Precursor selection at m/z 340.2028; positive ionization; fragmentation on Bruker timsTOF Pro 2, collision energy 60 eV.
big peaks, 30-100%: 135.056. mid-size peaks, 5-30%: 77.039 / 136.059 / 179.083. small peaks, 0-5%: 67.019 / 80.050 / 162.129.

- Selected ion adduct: [M+H]+
- Formula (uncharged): C20H25N3O2
- Annotate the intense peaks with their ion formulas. 179.083 C9H11N2O2+, 162.129 C11H16N+, 135.056 C7H7N2O+, 80.050 C5H6N+, 77.039 C6H5+
- Proposed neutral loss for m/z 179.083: C11H15N
- 2D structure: CC1Cc2c(C(=O)N3CCC(c4ccccc4)CC3)n[nH]c2C(C)O1
